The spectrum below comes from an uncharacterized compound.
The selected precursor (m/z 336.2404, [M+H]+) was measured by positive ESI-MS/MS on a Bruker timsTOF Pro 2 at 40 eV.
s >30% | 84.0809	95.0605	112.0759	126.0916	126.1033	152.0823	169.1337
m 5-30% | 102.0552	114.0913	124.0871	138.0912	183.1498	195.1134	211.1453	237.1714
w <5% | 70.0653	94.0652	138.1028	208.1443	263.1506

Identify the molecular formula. C17H29N5O2. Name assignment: N3-methyl-N1-(2-methylpropyl)-N3-[2-(1H-pyrazol-1-yl)ethyl]piperidine-1,3-dicarboxamide. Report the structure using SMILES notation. N1(C(=O)NCC(C)C)CCCC(C(=O)N(C)CCn2cccn2)C1.
